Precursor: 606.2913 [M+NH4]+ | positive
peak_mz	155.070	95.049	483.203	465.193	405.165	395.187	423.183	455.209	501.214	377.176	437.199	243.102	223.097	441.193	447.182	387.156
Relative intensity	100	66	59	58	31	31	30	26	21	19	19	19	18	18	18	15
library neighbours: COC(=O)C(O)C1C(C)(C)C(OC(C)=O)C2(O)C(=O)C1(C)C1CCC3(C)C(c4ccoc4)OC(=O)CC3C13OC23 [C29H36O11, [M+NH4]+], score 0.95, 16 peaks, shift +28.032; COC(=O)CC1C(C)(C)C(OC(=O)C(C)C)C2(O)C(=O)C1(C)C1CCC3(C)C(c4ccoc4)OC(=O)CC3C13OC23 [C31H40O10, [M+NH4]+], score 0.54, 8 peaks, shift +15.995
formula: C31H40O11
fragments: 501.214 C27H33O9+, 483.203 C27H31O8+, 465.193 C27H29O7+, 423.183 C25H27O6+, 395.187 C24H27O5+, 377.176 C24H25O4+, 155.070 C8H11O3+, 95.049 C6H7O+
np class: Terpenoids > Triterpenoids > Limonoids
smiles: O=C1CC2C(C)(CCC3C4(C)C(=O)C(O)(C(OC(=O)C(C)C)C(C)(C)C4C(O)C(=O)OC)C4OC234)C(c2ccoc2)O1
main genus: Swietenia
instrument: Orbitrap ID-X
collision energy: NCE 20%
